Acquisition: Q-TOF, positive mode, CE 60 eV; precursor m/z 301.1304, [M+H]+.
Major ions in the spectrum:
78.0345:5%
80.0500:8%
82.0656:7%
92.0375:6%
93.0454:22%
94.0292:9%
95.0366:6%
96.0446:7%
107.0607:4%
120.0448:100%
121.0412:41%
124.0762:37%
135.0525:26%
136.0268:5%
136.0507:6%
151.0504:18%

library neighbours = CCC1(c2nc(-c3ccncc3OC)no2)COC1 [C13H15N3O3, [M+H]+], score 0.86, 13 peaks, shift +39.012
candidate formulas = C15H16N4O3 (+2.9 ppm), C9H18F2N4O5 (-4.7 ppm), C14H20O7 (+7.4 ppm), C13H26Cl2O3 (-9.3 ppm); 37 CHNOPSFCl formulas within 10 ppm
formula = C15H16N4O3
fragments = 124.0762 C7H10NO+, 94.0292 C5H4NO+, 93.0454 C5H5N2+, 82.0656 C5H8N+, 80.0500 C5H6N+
rdbe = 10
groups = methoxy, pyridine
smiles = COc1cnccc1-c1noc(CCCc2ncc(C)o2)n1
name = 3-methoxy-4-{5-[3-(5-methyl-1,3-oxazol-2-yl)propyl]-1,2,4-oxadiazol-3-yl}pyridine
